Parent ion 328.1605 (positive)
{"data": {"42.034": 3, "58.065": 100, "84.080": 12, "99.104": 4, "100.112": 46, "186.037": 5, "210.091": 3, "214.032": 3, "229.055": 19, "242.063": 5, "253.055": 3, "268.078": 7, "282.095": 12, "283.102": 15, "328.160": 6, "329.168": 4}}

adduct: [M]+
neutral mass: 328.1609
candidate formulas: C19H24N2OS (+0.3 ppm), C11H20N8O4 (+0.9 ppm), C14H19F3N6 (-3.9 ppm); 20 CHNOPSFCl formulas within 5 ppm
formula: C19H24N2OS
diagnostic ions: 58.065 = dimethyliminium
smiles: COc1ccc2c(c1)N(CC(C)CN(C)C)c1ccccc1S2
name: Levomepromazine
instrument: Orbitrap ID-X
collision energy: merged NCE 20/30/60
